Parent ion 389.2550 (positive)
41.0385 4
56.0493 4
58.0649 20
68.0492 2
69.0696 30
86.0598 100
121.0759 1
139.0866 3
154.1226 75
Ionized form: [M+H]+
Exact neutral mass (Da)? 388.2474
Anyone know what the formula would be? C21H32N4O3
Write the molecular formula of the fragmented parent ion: C21H33N4O3+
What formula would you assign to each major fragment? 154.1226 C9H16NO+, 86.0598 C4H8NO+, 69.0696 C5H9+
Calc. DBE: 8
Structural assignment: C1CC(Oc2cccnc2N(C)C)CN1C(=O)C1COCCN1CC1CCC1
MS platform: Orbitrap ID-X
Which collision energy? NCE 60%
